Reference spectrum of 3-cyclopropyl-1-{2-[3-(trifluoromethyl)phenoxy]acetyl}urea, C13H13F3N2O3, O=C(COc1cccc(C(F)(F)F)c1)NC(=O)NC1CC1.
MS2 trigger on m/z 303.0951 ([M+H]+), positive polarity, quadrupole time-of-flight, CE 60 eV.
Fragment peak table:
- MAJOR [30-100%]: 145.026 [C7H4F3+]
- MODERATE [5-30%]: 95.029 127.036 [C7H5F2+]
- MINOR [0-5%]: 125.020 [C7H3F2+] 143.031 [C7H5F2O+] 147.042 [C7H6F3+] 173.032
CCS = 163.4
